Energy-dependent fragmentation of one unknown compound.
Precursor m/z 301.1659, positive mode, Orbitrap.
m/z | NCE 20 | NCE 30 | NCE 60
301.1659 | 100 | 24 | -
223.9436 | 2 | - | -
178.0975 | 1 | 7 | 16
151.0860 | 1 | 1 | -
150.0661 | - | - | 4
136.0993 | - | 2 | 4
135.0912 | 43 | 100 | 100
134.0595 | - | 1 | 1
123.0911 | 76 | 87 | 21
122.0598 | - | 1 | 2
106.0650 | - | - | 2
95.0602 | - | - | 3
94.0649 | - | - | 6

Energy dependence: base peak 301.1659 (C16H21N4O2+) at low CE -> 135.0912 (C8H11N2+) at high CE.
- Selected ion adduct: [M+H]+
- Propose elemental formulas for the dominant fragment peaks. 178.0975 C9H12N3O+; 135.0912 C8H11N2+; 123.0911 C7H11N2+
- Best-fit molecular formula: C16H20N4O2
- Identify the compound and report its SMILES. Cn1nc2c(c1CNC(=O)c1noc3c1CCCC3)CCC2
